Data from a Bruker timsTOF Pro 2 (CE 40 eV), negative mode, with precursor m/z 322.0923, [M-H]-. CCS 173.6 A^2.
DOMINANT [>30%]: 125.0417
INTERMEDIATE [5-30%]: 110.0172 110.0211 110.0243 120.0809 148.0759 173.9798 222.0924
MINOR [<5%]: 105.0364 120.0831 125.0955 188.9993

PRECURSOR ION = C16H17FNO3S-
FORMULA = C16H18FNO3S
RDBE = 8
SMILES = c1(C)cc(C)cc(C)c1NS(=O)(=O)c1ccc(OC)cc1F
